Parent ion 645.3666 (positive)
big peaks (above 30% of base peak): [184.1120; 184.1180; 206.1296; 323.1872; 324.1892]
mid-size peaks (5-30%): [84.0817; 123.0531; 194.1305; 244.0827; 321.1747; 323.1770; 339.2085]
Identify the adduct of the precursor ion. [2M+H]+. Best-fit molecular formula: C19H22N4O. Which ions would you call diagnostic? 84.0817 = tetrahydropyridinium (piperidine type). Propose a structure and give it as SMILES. CCc1cc(C(=O)N2CCCCC2c2cc3ccccc3[nH]2)[nH]n1. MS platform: Bruker timsTOF Pro 2. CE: stepped 20/40/60 eV. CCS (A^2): 236.6.
